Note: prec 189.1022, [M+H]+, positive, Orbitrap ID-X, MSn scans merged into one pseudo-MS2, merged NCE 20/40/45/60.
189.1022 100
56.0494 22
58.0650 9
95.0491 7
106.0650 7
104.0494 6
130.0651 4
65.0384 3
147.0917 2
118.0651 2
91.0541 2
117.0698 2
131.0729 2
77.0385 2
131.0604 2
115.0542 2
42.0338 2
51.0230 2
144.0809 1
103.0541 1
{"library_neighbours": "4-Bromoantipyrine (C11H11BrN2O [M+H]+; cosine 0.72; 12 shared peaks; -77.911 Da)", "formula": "C11H12N2O", "groups": "benzene ring, pyrazole", "smiles": "Cc1cc(=O)n(-c2ccccc2)n1C", "name": "antipyrine", "main_genus": "Homo"}
